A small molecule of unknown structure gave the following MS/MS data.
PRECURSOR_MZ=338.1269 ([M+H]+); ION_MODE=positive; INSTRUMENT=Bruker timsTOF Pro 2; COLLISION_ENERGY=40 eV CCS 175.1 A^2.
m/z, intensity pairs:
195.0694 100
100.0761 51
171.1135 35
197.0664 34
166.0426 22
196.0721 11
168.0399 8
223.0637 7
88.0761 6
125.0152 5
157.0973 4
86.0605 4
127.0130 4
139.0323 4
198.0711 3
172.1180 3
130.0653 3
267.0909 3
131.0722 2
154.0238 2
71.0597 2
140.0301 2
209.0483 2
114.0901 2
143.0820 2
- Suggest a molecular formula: C16H20ClN3O3
- Structure, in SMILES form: O=C1NCCN(CC(=O)N2CCOCC2)C1c1ccccc1Cl
- Which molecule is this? 3-(2-chlorophenyl)-4-[2-(morpholin-4-yl)-2-oxoethyl]piperazin-2-one
